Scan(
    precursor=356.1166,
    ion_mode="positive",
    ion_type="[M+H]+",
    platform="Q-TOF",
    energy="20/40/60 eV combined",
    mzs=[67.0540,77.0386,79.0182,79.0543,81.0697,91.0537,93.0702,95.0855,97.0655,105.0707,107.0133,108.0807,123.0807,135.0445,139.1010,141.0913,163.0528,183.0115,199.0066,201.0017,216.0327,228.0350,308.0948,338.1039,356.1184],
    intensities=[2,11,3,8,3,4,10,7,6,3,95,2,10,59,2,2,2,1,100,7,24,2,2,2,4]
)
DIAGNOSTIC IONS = 77.0386 = phenyl
FORMULA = C16H21NO6S
GROUPS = alcohol, sulfonamide, benzene ring
SMILES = O=S(=O)(NC1CC(O)C12CCOCC2)c1cccc2c1OCCO2
